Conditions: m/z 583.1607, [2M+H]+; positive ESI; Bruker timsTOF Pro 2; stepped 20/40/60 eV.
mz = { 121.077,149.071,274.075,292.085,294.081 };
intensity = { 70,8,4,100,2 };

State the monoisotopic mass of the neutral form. 291.0775
What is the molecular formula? C14H14ClN3O2
Annotate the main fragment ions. 292.085 C14H15ClN3O2+; 274.075 C14H13ClN3O+; 149.071 C8H9N2O+; 121.077 C7H9N2+
Structure, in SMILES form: O=C(Nc1ccc(O)c(Cl)c1)C1CCc2cn[nH]c2C1
